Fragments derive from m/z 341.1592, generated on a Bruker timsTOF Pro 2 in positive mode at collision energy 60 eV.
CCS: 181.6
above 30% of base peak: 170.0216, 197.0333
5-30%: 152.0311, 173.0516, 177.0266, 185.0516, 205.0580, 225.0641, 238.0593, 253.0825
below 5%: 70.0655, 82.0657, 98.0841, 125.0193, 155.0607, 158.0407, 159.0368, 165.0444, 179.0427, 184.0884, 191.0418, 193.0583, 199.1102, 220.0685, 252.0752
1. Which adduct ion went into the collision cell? [M+H]+
2. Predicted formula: C16H19F3N4O
3. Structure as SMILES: CCNC(=O)CN1CCN(c2ccc(C(F)(F)F)c(C#N)c2)CC1
4. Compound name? 2-{4-[3-cyano-4-(trifluoromethyl)phenyl]piperazin-1-yl}-N-ethylacetamide
